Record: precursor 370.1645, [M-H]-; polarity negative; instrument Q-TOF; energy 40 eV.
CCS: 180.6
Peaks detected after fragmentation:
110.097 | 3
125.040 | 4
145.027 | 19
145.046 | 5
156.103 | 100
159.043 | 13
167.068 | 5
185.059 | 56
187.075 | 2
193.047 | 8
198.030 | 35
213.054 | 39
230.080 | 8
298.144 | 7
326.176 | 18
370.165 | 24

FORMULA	C19H24F3NO3
SMILES	CC(Cc1cccc(C(F)(F)F)c1)C(=O)N1CCCC(CCC(=O)O)C1
